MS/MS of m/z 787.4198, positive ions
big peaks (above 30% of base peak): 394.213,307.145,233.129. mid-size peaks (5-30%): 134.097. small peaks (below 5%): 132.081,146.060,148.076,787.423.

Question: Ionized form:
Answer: [2M+H]+
Question: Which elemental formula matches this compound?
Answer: C23H27N3O3
Question: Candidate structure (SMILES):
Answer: Cc1ccc(C(=O)N2CCOCC2)cc1NCC(=O)N1CCCc2ccccc21
Question: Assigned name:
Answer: 2-{[2-methyl-5-(morpholine-4-carbonyl)phenyl]amino}-1-(1,2,3,4-tetrahydroquinolin-1-yl)ethan-1-one
Question: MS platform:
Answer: Bruker timsTOF Pro 2
Question: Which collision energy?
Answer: stepped 20/40/60 eV
Question: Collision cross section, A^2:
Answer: 277.4
